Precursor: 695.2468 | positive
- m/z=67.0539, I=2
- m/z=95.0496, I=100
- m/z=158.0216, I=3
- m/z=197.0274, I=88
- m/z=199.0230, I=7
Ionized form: [2M+H]+
Theoretical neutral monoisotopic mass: 347.1191
Molecular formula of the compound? C18H21NO4S
Which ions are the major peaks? 197.0274 C9H9O3S+, 95.0496 C6H7O+
Degrees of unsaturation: 9
Proposed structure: c1(C(C)N(C(=O)c2cc(S(C)(=O)=O)ccc2C)C2CC2)ccco1
MS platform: Bruker timsTOF Pro 2
Collision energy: 60 eV
Collision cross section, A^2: 241.9
